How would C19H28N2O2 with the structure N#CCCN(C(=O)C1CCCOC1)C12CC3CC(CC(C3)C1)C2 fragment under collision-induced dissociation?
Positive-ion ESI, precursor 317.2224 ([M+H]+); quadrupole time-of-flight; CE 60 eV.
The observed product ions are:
+++ [above 30% of base peak]	93.0705 [C7H9+] / 135.1175 [C10H15+]
++ [5-30%]	77.0394 [C6H5+] / 79.0549 [C6H7+] / 81.0706 [C6H9+] / 91.0549 / 107.0862 [C8H11+]
Ion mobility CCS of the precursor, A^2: 172.9
